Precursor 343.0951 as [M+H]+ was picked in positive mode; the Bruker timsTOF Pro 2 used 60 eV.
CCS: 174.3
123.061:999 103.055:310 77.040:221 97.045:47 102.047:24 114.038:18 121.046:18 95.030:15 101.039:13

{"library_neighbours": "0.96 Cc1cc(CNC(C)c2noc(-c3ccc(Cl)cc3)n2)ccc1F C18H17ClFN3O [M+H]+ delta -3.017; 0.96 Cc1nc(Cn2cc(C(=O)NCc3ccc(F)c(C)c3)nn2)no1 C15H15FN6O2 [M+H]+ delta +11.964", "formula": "C15H19FN2O2S2", "smiles": "Cc1ccc(CS(=O)(=O)N(C)CCc2ncc(C)s2)c(F)c1"}
